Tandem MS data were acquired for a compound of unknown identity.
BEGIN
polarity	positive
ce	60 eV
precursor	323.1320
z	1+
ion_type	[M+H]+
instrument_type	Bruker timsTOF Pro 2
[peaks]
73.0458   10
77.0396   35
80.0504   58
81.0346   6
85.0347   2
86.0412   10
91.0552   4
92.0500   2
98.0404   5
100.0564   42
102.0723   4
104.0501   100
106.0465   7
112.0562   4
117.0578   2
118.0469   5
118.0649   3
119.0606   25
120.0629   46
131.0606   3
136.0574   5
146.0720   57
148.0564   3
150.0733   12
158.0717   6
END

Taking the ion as [M+H]+, the neutral mass is 323.1320 - 1.0073 = 322.1247 Da.
Elemental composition C15H16F2N4O2 (+1.8 ppm, RDBE 9), picked from 50 formulas within 10 ppm.
Main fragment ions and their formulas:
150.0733 C6H10F2NO+, loss of C9H7N3O
120.0629 C5H8F2N+, loss of C10H9N3O2
106.0465 C4H6F2N+, loss of C11H11N3O2
104.0501 C4H7FNO+, loss of C11H10FN3O
100.0564 C5H7FN+, loss of C10H10FN3O2
86.0412 C4H5FN+, loss of C11H12FN3O2
73.0458 C4H6F+, loss of C11H11FN4O2
Fragment-to-structure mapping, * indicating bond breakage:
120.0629 *CC1CC(F)(F)CN1*
106.0465 *C1CC(F)(F)CN1*
This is 1-[4,4-difluoro-2-(hydroxymethyl)pyrrolidin-1-yl]-2-(3-phenyl-1H-1,2,4-triazol-1-yl)ethan-1-one (C15H16F2N4O2): O=C(Cn1cnc(-c2ccccc2)n1)N1CC(F)(F)CC1CO
